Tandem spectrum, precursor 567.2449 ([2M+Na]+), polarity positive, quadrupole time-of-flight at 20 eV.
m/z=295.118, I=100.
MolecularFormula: C14H16N4O2.
